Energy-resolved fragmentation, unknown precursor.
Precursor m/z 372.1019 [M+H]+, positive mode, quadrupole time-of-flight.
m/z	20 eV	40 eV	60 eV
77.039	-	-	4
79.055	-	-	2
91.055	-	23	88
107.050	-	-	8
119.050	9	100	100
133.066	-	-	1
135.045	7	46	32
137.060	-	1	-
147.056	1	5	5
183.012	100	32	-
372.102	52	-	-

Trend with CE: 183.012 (C8H7O3S+) dominant early, 119.050 (C8H7O+) dominant late.
Fragments: 183.012 C8H7O3S+, 119.050 C8H7O+, 91.055 C7H7+
Formula: C18H17N3O4S
Smiles: Cc1ccc(-c2nnc(NS(=O)(=O)c3ccc4c(c3)CCO4)o2)c(C)c1
Name: N-[5-(2,4-dimethylphenyl)-1,3,4-oxadiazol-2-yl]-2,3-dihydro-1-benzofuran-5-sulfonamide
